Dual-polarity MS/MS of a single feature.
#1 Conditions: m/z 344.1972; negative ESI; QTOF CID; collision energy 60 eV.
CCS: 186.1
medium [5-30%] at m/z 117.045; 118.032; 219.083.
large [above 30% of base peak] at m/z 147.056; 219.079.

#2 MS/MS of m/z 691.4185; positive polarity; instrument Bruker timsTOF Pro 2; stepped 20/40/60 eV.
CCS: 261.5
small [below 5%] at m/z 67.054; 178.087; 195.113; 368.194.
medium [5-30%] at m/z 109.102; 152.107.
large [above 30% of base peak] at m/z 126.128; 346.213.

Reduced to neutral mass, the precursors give 345.2045 from 344.1972 as [M-H]-; 345.2056 from 691.4185 as [2M+H]+.
Formula	C19H27N3O3
Fragments	from the [M-H]- precursor, 219.079 C11H11N2O3-, 147.056 C8H7N2O-, 117.045 C7H5N2-
Name	N-{[3-(2-methoxyacetamido)phenyl]methyl}-octahydro-1H-cyclopenta[b]pyridine-1-carboxamide
Smiles	COCC(=O)Nc1cccc(CNC(=O)N2CCCC3CCCC32)c1
